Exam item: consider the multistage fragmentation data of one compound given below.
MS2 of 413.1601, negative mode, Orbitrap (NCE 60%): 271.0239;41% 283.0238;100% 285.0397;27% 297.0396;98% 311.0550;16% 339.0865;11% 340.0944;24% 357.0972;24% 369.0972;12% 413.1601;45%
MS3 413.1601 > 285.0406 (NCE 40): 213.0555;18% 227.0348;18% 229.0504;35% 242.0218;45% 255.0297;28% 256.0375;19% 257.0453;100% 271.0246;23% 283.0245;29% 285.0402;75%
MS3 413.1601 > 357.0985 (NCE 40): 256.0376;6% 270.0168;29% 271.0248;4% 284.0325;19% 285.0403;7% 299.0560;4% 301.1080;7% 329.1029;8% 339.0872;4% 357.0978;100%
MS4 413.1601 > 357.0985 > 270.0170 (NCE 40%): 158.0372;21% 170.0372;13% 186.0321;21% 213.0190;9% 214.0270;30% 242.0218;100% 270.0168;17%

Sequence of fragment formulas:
C23H25O7- -(C8H16O)-> C15H9O6-
C23H25O7- -(C4H8)-> C19H17O7- -(C5H11O)-> C14H6O6-
Identify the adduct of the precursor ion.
[M-H]-
Which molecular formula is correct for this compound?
C23H26O7
Predicted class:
Organoheterocyclic compounds / Benzopyrans
Origin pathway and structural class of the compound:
Shikimates and Phenylpropanoids; Xanthones; Plant xanthones
Proposed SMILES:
CC(C)=CCc1c(O)cc2oc3cc(O)c(O)c(CCC(C)(C)O)c3c(=O)c2c1O
State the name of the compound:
Garcinone C
Reported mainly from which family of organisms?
Clusiaceae
